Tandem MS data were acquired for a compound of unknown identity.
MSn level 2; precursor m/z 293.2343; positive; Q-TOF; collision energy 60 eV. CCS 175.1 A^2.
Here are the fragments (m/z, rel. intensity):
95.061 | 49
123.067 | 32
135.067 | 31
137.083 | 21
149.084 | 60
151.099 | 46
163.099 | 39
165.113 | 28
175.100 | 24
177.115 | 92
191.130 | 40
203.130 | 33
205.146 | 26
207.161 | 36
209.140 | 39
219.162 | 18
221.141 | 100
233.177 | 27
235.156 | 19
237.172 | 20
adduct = [M+H]+
precursor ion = C16H29N4O+
formula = C16H28N4O
rdbe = 5
smiles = CCCCN(CC)c1cc(N2CCCC(CO)C2)ncn1
